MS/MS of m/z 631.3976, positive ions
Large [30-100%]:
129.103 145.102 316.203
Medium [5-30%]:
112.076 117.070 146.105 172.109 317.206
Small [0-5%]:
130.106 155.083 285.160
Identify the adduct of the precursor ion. [2M+H]+. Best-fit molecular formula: C18H25N3O2. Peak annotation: 316.203 C18H26N3O2+; 172.109 C7H14N3O2+; 145.102 C11H13+; 129.103 C6H13N2O+; 117.070 C9H9+; 112.076 C6H10NO+. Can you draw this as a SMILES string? C1(=O)CCC(NC(=O)NCc2ccc(C3CCC3)cc2)CN1C. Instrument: Bruker timsTOF Pro 2. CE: 40 eV. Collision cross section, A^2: 250.9.
